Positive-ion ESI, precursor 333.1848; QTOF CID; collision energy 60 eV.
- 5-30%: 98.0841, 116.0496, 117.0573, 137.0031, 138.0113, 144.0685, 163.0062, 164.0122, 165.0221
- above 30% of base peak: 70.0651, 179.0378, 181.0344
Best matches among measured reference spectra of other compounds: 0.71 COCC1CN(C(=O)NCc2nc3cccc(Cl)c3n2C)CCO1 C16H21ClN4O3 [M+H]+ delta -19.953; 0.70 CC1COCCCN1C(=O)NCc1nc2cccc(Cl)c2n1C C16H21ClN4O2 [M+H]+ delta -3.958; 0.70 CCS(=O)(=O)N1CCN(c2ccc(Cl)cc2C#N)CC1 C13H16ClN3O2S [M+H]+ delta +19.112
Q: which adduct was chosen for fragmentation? [M+H]+
Enter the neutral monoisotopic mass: 332.1768
Identify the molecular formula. C18H25ClN4
Proposed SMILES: C1CCN(c2c(Cl)cccc2C#N)CC1CN1CCN(C)CC1
